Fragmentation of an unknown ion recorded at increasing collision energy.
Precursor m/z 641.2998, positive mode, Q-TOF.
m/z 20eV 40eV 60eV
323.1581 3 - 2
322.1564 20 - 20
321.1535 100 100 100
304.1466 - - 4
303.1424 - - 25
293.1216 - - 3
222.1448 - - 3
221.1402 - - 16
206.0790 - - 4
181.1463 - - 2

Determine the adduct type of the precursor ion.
[2M+H]+
Give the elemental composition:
C13H19F3N4O2
SMILES:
CCn1cnnc1C1CCN(C(=O)COCC(F)(F)F)CC1
